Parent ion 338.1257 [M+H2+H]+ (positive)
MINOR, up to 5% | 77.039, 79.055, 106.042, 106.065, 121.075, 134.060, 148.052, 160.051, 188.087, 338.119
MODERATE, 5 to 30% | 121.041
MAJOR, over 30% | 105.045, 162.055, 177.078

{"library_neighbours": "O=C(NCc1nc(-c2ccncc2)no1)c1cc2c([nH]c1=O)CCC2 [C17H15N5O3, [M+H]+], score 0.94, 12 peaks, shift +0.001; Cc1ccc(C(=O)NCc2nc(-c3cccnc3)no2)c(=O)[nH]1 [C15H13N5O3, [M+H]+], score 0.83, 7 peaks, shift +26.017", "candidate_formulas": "C10H19ClN7O2P (+0.4 ppm), C16H18ClN3O3 (-2.7 ppm), C10H23Cl2N3O5 (+3.9 ppm), C9H23ClN3O6P (+4.4 ppm), C11H18ClN5O5 (+9.3 ppm); 69 CHNOPSFCl formulas within 10 ppm", "formula": "C16H18ClN3O3", "smiles": "Cc1nc(C2CCCN2Cc2cc(Cl)c3c(c2)OCCO3)no1", "name": "3-{1-[(8-chloro-2,3-dihydro-1,4-benzodioxin-6-yl)methyl]pyrrolidin-2-yl}-5-methyl-1,2,4-oxadiazole", "instrument": "Bruker timsTOF Pro 2", "collision_energy": "40 eV", "ccs": "193.8"}
